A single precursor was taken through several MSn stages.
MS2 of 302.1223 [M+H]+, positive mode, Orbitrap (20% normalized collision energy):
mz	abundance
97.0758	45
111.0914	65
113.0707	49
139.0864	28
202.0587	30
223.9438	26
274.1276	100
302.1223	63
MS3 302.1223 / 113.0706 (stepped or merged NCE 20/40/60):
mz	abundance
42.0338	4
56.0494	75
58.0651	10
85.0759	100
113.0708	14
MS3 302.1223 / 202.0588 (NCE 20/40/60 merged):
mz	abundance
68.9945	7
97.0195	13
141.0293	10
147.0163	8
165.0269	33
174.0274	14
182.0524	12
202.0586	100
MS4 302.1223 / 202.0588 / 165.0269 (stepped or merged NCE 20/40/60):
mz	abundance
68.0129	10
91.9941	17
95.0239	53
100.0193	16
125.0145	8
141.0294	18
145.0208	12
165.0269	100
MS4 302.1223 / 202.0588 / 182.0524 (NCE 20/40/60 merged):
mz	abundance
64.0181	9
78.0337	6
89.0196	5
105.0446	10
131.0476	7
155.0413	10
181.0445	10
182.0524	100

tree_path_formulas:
C12H15F3N5O+, minus C7H6F3N3 gives C5H9N2O+
C12H15F3N5O+, minus C4H8N2O gives C8H7F3N3+, minus FH4N gives C8H3F2N2+
C12H15F3N5O+, minus C4H8N2O gives C8H7F3N3+, minus FH gives C8H6F2N3+
Formula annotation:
C12H14F3N5O
Structure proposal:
O=C1CN(C2CN(c3nccc(C(F)(F)F)n3)C2)CCN1
